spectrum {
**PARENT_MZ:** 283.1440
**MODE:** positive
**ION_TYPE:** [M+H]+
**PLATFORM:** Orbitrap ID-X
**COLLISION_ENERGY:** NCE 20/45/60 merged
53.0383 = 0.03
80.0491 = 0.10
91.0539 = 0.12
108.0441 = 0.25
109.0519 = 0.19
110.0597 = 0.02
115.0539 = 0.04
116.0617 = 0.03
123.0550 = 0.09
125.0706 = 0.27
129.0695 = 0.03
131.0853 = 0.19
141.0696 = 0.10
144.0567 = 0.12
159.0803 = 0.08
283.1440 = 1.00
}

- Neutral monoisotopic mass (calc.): 282.1368
- Write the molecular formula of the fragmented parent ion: C17H19N2O2+
- Give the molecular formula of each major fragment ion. 144.0567 C10H8O+; 141.0696 C11H9+; 131.0853 C10H11+; 125.0706 C6H9N2O+; 109.0519 C6H7NO+; 108.0441 C6H6NO+; 91.0539 C7H7+; 80.0491 C5H6N+
- Identify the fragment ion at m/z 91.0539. C7H7+
- How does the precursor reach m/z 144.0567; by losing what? C7H11N2O
- State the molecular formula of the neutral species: C17H18N2O2
- How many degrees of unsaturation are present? 10
- Groups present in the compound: amide; phenol; benzene ring; pyridine
- Proposed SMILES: CC1(c2ccccc2)CC1C(=O)NCc1cncc(O)c1
